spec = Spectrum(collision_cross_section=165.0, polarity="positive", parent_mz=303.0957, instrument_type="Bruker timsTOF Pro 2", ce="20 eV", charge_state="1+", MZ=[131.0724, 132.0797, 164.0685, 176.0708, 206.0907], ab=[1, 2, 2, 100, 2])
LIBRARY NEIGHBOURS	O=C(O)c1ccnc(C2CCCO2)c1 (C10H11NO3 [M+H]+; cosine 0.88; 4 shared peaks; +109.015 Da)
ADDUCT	[M+H]+
FORMULA	C13H13F3N2O3
FRAGMENTS	176.0708 C10H10NO2+
SMILES	O=C(CC(F)(F)F)NCc1ccc(N2CCOC2=O)cc1
NAME	3,3,3-trifluoro-N-{[4-(2-oxo-1,3-oxazolidin-3-yl)phenyl]methyl}propanamide
